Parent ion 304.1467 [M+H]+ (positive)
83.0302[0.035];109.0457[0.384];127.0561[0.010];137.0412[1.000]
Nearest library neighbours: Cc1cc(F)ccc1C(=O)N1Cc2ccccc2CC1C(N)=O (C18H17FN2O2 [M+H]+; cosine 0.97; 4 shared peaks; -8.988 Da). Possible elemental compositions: C13H19F2N3O3 (-0.1 ppm), C16H18FN3O2 (+3.7 ppm), C8H22FN5O4S (+5.8 ppm); 29 CHNOPSFCl formulas within 10 ppm. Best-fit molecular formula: C16H18FN3O2. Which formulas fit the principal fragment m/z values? 137.0412 C8H6FO+; 109.0457 C7H6F+. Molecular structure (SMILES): Cc1noc(C2CCCN(C(=O)c3ccc(C)c(F)c3)C2)n1. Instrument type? Bruker timsTOF Pro 2. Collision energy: 40 eV.
